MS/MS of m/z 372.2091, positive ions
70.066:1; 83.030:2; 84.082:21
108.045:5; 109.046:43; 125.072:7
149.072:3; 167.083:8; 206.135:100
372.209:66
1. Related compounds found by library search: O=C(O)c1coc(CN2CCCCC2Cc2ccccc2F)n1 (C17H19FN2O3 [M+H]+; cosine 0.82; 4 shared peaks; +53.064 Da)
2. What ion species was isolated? [M+H]+
3. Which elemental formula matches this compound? C21H26FN3O2
4. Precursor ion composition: C21H27FN3O2+
5. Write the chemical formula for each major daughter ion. 206.135 C13H17FN+, 167.083 C8H11N2O2+, 109.046 C7H6F+, 84.082 C5H10N+
6. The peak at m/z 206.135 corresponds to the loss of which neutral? C8H10N2O2
7. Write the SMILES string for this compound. CC(=O)NCc1cc(OC2CCN(CCCc3cccc(F)c3)C2)ccn1
8. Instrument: Bruker timsTOF Pro 2
9. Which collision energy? stepped 20/40/60 eV
10. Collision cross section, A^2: 183.6
